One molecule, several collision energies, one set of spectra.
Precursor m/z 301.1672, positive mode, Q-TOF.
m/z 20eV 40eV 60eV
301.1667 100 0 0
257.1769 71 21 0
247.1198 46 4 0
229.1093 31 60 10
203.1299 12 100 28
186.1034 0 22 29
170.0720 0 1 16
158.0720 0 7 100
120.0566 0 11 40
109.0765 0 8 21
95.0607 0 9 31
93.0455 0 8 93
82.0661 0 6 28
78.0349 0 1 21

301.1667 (C16H21N4O2+) dominates at low energy and 158.0720 (C9H8N3+) at high energy.
Question: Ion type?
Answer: [M+H]+
Question: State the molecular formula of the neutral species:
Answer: C16H20N4O2
Question: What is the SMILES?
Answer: O=C(OC1CCC1)N1CCC(c2nnc3ccccn23)CC1
